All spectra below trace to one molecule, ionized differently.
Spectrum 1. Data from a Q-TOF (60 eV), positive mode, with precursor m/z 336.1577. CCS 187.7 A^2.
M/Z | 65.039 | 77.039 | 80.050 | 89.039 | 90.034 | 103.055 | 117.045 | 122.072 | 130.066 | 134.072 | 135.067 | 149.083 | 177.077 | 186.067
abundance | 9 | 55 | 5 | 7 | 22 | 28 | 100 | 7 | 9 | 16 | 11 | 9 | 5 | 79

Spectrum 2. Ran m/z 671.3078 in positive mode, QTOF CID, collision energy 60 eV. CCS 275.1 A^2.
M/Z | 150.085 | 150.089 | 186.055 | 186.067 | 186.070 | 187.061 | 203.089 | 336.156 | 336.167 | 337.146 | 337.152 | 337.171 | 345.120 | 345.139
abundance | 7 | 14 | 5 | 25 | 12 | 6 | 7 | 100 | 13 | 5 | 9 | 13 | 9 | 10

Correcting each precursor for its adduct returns 335.1504 from 336.1577 as [M+H]+; 335.1503 from 671.3078 as [2M+H]+.
formula: C17H17N7O
fragments: from the [M+H]+ precursor, 186.067 C10H8N3O+; 134.072 C7H8N3+; 117.045 C7H5N2+; 90.034 C6H4N+; 77.039 C6H5+
smiles: Cc1nn(-c2ccccc2)nc1C(=O)N1CCc2nnc(N)cc2C1
